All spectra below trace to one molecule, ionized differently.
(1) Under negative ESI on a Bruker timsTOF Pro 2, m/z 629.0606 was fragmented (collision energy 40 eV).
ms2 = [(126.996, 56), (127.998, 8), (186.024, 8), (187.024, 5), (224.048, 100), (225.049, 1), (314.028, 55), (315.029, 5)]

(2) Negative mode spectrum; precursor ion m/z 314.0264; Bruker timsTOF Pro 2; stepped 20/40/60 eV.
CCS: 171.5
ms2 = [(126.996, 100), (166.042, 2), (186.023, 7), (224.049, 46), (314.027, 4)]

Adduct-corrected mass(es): 315.0339 from 629.0606 as [2M-H]-, 315.0337 from 314.0264 as [M-H]-.
FORMULA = C13H14ClNO4S
FRAGMENTS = from the [2M-H]- precursor, 224.048 C11H11ClNO2-, 186.024 C7H8NO3S-, 126.996 C6H4ClO-
SMILES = O=C(COc1ccccc1Cl)NC1(C(=O)O)CCSC1
NAME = 3-[2-(2-chlorophenoxy)acetamido]thiolane-3-carboxylic acid
